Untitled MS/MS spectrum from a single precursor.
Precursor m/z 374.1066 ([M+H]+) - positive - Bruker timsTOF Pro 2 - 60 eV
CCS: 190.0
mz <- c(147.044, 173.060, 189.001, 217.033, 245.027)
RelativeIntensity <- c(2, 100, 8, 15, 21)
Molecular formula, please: C19H19NO5S. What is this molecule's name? 1-[5-(2,3-dihydro-1,4-benzodioxin-6-yl)thiophene-2-carbonyl]piperidine-3-carboxylic acid. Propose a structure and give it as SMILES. O=C(O)C1CCCN(C(=O)c2ccc(-c3ccc4c(c3)OCCO4)s2)C1.
